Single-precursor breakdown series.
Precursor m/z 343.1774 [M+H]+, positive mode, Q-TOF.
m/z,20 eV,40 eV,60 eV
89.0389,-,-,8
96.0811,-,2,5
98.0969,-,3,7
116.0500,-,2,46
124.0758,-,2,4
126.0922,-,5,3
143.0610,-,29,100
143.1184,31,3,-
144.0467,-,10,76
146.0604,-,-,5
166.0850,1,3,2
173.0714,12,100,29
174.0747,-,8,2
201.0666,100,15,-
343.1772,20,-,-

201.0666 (C11H9N2O2+) is most intense at low collision energy but is overtaken by 143.0610 (C9H7N2+) at high collision energy.
1. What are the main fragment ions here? 201.0666 C11H9N2O2+; 173.0714 C10H9N2O+; 144.0467 C9H6NO+; 143.1184 C7H15N2O+; 143.0610 C9H7N2+
2. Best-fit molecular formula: C18H22N4O3
3. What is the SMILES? C1C(C(N)=O)CCC(C)N1C(=O)Cn1cnc2c(C)cccc2c1=O
4. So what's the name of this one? 6-methyl-1-[2-(8-methyl-4-oxo-3,4-dihydroquinazolin-3-yl)acetyl]piperidine-3-carboxamide
